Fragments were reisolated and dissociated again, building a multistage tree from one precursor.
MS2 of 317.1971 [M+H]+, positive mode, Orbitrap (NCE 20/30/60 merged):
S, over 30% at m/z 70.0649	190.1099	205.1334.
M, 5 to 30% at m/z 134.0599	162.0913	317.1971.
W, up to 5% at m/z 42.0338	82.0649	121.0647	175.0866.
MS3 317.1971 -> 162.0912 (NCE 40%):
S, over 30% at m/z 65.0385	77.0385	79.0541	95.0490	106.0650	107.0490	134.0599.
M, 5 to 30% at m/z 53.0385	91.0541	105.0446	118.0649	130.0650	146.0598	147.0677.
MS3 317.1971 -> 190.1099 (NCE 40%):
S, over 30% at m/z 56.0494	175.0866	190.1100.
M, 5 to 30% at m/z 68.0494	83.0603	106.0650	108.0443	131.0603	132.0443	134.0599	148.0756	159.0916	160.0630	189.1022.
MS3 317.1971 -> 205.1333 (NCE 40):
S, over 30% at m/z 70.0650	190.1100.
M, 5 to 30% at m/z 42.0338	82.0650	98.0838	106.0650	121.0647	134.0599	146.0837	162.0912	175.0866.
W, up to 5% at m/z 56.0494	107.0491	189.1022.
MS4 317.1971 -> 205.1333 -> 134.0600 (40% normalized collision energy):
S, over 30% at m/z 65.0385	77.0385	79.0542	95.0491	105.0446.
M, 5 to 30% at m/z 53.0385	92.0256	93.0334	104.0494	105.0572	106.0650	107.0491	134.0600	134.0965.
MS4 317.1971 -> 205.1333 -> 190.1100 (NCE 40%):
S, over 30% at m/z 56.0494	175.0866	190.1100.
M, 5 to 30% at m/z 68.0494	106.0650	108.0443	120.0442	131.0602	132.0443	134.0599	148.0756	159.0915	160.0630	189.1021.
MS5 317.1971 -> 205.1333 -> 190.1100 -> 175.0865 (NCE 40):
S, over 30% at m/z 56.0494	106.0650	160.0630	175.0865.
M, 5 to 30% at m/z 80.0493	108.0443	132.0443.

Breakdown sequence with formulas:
C17H25N4O2+ -(C7H13N3O)-> C10H12NO+
C17H25N4O2+ -(C6H11N2O)-> C11H14N2O+
C17H25N4O2+ -(C5H8N2O)-> C12H17N2O+ -(C4H9N)-> C8H8NO+
C17H25N4O2+ -(C5H8N2O)-> C12H17N2O+ -(CH3)-> C11H14N2O+ -(CH3)-> C10H11N2O+
Q: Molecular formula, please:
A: C17H24N4O2
Q: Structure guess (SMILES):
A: COc1ccccc1N1CCN(Cc2nc(C(C)C)no2)CC1
Q: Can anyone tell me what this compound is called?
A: 1-(2-methoxyphenyl)-4-{[3-(propan-2-yl)-1,2,4-oxadiazol-5-yl]methyl}piperazine
